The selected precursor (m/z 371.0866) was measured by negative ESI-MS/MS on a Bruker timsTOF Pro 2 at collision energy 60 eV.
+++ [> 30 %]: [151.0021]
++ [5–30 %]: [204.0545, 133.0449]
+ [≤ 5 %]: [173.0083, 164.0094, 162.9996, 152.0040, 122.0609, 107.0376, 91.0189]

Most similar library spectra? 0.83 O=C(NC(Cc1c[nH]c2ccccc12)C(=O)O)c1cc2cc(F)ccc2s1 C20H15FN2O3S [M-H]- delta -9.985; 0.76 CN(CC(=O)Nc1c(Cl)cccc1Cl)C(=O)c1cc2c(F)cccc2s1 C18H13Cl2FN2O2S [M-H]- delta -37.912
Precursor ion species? [M-H]-
Formula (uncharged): C19H17FN2O3S
Present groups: amide; methoxy; benzene ring; thiophene; aryl fluoride
Tentative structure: c1ccc(OC)cc1NC(=O)CN(C)C(=O)c1cc2c(F)cccc2s1
